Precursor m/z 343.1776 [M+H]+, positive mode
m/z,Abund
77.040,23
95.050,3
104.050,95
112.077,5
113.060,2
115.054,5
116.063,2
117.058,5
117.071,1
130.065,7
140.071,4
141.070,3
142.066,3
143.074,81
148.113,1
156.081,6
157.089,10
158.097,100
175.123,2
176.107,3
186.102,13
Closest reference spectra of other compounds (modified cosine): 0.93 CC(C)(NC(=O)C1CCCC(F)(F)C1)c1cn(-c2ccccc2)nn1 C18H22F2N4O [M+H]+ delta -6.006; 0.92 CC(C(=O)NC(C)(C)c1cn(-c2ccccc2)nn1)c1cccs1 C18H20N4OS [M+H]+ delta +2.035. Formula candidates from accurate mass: C11H22N10OS (+1.3 ppm), C10H24ClFN8O2 (+2.5 ppm), C18H22N4O3 (+3.3 ppm), C15H28F2O4S (+7.9 ppm), C18H25ClF2N2 (+8.4 ppm); 47 CHNOPSFCl formulas within 10 ppm. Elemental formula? C18H22N4O3. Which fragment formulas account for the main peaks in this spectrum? 186.102 C11H12N3+; 140.071 C7H10NO2+; 112.077 C6H10NO+; 77.040 C6H5+. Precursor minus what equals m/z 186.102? C7H11NO3. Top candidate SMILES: CC(C)(NC(=O)C1CCC(C(=O)O)C1)c1cn(-c2ccccc2)nn1. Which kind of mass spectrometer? Bruker timsTOF Pro 2. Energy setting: 40 eV. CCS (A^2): 183.8.
